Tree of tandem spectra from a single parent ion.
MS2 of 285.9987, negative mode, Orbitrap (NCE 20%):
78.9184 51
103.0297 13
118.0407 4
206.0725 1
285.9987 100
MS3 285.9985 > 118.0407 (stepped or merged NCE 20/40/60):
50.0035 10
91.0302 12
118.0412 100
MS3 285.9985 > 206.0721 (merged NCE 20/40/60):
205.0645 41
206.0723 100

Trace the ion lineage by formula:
C13H9BrN3- -(C7H5Br)-> C6H4N3-
C13H9BrN3- -(BrH)-> C13H8N3-
adduct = [M-H]-
formula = C13H10BrN3
smiles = N#Cc1ccc(NCc2cccc(Br)c2)cn1
